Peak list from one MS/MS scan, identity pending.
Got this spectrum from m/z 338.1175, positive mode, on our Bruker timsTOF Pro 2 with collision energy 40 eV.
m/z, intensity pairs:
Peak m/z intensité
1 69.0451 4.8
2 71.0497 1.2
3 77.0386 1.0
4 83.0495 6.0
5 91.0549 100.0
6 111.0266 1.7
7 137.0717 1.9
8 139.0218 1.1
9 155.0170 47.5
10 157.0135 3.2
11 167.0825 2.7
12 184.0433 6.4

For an [M+H]+ ion, the uncharged species has mass 338.1175 - 1.0073 = 337.1102 Da.
Taking C15H19N3O4S from the 68 candidates at 10 ppm (+1.8 ppm error, RDBE 8).
My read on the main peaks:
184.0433 C8H10NO2S+, loss of C7H10N2O2
155.0170 C7H7O2S+, loss of C8H13N3O2
91.0549 C7H7+, loss of C8H13N3O4S
83.0495 C5H7O+, loss of C10H13N3O3S
69.0451 C3H5N2+, loss of C12H15NO4S
Result: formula C15H19N3O4S, SMILES Cc1noc(C2OCCC2CNS(=O)(=O)c2ccccc2C)n1
